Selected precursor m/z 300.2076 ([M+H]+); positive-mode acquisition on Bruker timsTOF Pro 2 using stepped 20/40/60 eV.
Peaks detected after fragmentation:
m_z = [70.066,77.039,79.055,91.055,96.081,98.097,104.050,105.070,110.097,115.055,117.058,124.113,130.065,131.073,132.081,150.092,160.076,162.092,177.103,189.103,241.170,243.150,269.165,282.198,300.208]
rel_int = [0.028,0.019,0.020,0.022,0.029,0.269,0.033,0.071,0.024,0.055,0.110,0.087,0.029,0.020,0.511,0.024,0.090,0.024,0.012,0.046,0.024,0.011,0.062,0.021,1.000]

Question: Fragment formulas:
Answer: 160.076 C10H10NO+; 132.081 C9H10N+; 124.113 C8H14N+; 117.058 C8H7N+; 98.097 C6H12N+
Question: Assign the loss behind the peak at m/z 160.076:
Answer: C8H16N2
Question: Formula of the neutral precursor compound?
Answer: C18H25N3O
Question: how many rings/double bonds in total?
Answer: 8
Question: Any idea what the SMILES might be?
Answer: CN1C2CCC1CN(C(=O)c1ccc3c(n1)CCCC3)CC2
